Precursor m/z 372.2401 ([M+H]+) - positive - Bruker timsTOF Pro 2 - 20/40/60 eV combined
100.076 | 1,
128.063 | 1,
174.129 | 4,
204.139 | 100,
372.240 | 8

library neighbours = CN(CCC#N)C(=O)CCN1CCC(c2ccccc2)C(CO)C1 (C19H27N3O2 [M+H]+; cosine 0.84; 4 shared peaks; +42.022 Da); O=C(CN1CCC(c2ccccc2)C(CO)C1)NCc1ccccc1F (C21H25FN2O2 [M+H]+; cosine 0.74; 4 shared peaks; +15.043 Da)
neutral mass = 371.2321
candidate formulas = C17H30FN5O3 (-1.2 ppm), C11H31FN9O2P (+1.6 ppm), C20H29N5O2 (+1.9 ppm), C16H34FNO7 (+2.4 ppm), C15H29F4N5O (+5.4 ppm); 30 CHNOPSFCl formulas within 10 ppm
formula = C20H29N5O2
precursor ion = C20H30N5O2+
fragments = 204.139 C13H18NO+; 174.129 C12H16N+
smiles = OCC1CN(Cc2nnnn2CC2CCOCC2)CCC1c1ccccc1
